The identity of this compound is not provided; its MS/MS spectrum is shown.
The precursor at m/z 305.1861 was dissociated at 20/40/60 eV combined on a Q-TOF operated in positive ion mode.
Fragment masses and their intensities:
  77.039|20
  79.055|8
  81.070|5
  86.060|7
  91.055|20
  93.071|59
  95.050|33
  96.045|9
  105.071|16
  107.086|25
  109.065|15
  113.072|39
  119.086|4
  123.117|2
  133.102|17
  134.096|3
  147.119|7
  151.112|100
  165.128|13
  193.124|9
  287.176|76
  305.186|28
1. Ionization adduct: [M+H]+
2. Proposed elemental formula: C17H24N2O3
3. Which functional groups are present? amide; alcohol
4. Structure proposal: Cc1noc(C)c1NC(=O)CC12CC3CC(CC(O)(C3)C1)C2
